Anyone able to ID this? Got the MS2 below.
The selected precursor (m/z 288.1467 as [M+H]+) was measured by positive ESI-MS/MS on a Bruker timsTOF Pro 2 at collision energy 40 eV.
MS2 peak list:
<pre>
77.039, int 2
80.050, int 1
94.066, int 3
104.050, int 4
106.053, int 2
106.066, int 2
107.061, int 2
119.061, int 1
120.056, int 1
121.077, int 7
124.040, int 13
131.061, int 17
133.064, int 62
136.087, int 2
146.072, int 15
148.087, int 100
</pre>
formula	C14H17N5O2
smiles	CCc1ocnc1C(=O)N1CCCC1c1ccc(N)nn1
name	6-[1-(5-ethyl-1,3-oxazole-4-carbonyl)pyrrolidin-2-yl]pyridazin-3-amine
